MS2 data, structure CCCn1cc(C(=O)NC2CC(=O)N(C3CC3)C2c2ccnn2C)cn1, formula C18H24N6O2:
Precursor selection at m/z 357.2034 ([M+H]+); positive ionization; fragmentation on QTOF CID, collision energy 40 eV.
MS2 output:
strong (>30%): 95.025 [C4H3N2O+] 137.072 [C7H9N2O+]
medium (5-30%): 119.061 [C7H7N2+] 121.077 [C7H9N2+] 176.119 [C10H14N3+] 204.114 [C11H14N3O+]
weak (<5%): 94.066 [C6H8N+] 95.061 [C5H7N2+] 147.056 [C8H7N2O+] 147.080 148.087 [C8H10N3+] 230.141 [C12H16N5+]
